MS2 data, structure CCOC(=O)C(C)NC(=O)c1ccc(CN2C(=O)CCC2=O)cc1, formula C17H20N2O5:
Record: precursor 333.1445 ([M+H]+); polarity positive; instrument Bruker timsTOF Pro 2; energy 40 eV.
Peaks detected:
105.034 = 15 [C7H5O+]
106.065 = 10 [C7H8N+]
107.049 = 9 [C7H7O+]
115.055 = 2
117.070 = 4
118.067 = 3 [C8H8N+]
132.081 = 7 [C9H10N+]
160.076 = 3 [C10H10NO+]
188.071 = 8 [C11H10NO2+]
216.066 = 100 [C12H10NO3+]
Ion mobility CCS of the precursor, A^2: 185.7
